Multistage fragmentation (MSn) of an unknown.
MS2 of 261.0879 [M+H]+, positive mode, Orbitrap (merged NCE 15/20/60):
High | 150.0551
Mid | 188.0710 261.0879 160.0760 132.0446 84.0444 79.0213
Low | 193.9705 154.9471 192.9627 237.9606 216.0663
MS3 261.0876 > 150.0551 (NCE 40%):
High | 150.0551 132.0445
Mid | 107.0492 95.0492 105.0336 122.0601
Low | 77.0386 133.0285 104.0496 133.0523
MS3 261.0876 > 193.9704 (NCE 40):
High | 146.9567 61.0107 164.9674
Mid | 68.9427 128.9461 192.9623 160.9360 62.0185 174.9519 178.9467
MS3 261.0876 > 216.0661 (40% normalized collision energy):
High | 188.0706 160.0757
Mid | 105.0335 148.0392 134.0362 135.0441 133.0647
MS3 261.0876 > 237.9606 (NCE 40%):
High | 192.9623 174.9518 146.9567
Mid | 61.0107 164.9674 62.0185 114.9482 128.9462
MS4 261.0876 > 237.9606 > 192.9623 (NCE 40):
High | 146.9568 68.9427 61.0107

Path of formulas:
C13H13N2O4+ -(C5H5NO2)-> C8H8NO2+
C13H13N2O4+ -(CH3NO)-> C12H10NO3+
formula: C13H12N2O4
smiles: O=C1CCC(N2Cc3cc(O)ccc3C2=O)C(=O)N1
